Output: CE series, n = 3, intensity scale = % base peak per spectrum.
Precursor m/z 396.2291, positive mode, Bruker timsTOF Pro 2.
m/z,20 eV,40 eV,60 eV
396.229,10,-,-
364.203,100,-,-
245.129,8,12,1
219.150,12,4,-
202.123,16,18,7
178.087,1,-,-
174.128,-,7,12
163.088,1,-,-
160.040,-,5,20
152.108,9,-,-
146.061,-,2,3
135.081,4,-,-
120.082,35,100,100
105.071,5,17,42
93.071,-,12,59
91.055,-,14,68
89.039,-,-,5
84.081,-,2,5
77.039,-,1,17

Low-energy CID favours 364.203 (C22H26N3O2+), whereas high-energy CID favours 120.082 (C8H10N+).
Adduct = [M+H]+
Fragments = 364.203 C22H26N3O2+, 245.129 C14H17N2O2+, 219.150 C13H19N2O+, 202.123 C13H16NO+, 174.128 C12H16N+, 160.040 C9H6NO2+, 120.082 C8H10N+, 105.071 C8H9+
Formula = C23H29N3O3
Smiles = c1cc(CNC(=O)NCc2ccccc2COC)ccc1C(=O)N1CCCCC1
